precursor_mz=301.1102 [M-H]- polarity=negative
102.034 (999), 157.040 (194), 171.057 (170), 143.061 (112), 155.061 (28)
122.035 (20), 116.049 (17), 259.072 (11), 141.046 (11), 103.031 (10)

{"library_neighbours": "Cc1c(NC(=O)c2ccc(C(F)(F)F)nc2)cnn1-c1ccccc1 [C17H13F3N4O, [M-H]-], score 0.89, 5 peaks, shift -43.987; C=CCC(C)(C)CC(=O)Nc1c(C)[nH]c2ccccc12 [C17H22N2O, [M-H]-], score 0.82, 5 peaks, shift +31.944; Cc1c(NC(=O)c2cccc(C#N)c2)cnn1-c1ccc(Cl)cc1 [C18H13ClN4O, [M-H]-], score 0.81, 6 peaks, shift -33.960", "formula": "C18H14N4O", "smiles": "Cc1c(NC(=O)c2ccc(C#N)cc2)cnn1-c1ccccc1", "instrument": "Bruker timsTOF Pro 2", "collision_energy": "40 eV", "ccs": "176.3"}
